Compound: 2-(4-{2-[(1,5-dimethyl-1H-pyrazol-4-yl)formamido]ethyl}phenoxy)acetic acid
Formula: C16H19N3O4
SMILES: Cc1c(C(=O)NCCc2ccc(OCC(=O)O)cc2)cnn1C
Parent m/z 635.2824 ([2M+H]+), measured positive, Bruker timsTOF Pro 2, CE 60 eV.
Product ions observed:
97.0766 109 C5H9N2+
121.0671 21
123.0559 999 C6H7N2O+
140.0809 22 C6H10N3O+
179.0712 115 C10H11O3+
318.1457 53 C16H20N3O4+
